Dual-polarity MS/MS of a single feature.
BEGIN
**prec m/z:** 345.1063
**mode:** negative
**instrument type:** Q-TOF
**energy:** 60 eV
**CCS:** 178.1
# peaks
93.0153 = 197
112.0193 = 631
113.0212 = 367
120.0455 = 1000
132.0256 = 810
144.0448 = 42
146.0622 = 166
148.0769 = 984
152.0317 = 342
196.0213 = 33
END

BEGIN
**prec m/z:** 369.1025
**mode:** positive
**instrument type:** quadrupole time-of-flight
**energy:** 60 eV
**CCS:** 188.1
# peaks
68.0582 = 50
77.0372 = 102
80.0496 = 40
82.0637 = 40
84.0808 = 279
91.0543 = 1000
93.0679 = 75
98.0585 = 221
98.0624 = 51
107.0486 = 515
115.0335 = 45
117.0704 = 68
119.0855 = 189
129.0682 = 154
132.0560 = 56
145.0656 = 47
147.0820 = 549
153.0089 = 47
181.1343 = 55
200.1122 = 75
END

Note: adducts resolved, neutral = 346.1136 from 345.1063 as [M-H]-, 346.1133 from 369.1025 as [M+Na]+.
formula	C18H16F2N2O3
fragments	from the [M+Na]+ precursor, 132.0560 C9H8O+; 119.0855 C9H11+; 117.0704 C9H9+; 107.0486 C7H7O+; 91.0543 C7H7+
smiles	c1(O)cccc2c1N(C(=O)CNC(=O)c1cc(F)cc(F)c1)CCC2
